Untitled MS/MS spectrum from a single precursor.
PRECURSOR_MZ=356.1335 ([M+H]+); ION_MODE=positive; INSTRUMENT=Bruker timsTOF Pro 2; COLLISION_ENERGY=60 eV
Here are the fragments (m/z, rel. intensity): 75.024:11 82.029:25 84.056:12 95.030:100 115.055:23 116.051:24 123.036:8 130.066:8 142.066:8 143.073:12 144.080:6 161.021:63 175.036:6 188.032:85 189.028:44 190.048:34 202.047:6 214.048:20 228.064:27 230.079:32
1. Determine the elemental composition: C15H16F3N5O2
2. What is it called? 1-methyl-N-{1-[3-(trifluoromethoxy)phenyl]pyrrolidin-3-yl}-1H-1,2,3-triazole-5-carboxamide
3. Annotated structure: Cn1nncc1C(=O)NC1CCN(c2cccc(OC(F)(F)F)c2)C1
